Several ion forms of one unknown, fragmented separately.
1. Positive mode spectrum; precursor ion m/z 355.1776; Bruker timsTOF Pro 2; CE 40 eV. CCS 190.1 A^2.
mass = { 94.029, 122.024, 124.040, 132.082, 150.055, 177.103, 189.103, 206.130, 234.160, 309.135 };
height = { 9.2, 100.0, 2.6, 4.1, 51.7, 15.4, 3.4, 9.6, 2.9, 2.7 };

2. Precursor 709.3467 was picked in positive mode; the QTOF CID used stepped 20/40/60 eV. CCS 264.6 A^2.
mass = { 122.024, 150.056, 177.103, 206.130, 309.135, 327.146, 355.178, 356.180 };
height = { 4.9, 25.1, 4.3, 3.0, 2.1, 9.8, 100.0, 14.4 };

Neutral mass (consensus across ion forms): 354.1703 from 355.1776 as [M+H]+; 354.1697 from 709.3467 as [2M+H]+
- Deduce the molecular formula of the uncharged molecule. C19H22N4O3
- Annotated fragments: from the [M+H]+ precursor, 206.130 C11H16N3O+, 177.103 C10H13N2O+, 150.055 C8H8NO2+, 122.024 C6H4NO2+, 94.029 C5H4NO+
- Annotated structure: O(CC)c1ncccc1C(=O)NCC1CC(=O)N(C)C1c1cccnc1
- What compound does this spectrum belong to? 2-ethoxy-N-{[(2R,3S)-1-methyl-5-oxo-2-(pyridin-3-yl)pyrrolidin-3-yl]methyl}pyridine-3-carboxamide
